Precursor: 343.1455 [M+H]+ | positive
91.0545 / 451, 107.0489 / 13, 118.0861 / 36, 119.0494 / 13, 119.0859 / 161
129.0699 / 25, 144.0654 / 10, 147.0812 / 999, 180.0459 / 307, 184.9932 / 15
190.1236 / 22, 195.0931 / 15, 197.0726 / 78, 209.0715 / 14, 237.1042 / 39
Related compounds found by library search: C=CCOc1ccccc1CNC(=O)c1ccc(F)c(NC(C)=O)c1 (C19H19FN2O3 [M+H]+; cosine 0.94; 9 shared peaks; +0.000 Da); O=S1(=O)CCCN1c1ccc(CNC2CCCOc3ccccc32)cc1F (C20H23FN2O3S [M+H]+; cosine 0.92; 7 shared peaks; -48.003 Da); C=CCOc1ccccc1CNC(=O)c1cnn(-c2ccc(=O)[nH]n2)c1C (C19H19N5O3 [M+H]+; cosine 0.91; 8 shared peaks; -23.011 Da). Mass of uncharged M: 342.1380. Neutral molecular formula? C19H19FN2O3. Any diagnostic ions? 91.0545 = benzyl/tropylium. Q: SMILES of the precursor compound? C=CCOc1ccccc1CNC(=O)c1cc(NC(C)=O)ccc1F. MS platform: Bruker timsTOF Pro 2. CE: 20 eV. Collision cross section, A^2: 180.9.
